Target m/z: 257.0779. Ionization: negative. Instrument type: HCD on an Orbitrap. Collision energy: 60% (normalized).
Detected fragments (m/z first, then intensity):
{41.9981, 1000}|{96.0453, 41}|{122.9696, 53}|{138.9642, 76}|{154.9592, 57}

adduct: [M-H]-
precursor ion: C10H13N2O6-
diagnostic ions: 41.9981 = cyanate
formula: C10H14N2O6
np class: Carbohydrates / Nucleosides
groups: alcohol; pyrimidine
name: 5-Methyluridine
smiles: Cc1cn(C2OC(CO)C(O)C2O)c(=O)[nH]c1=O
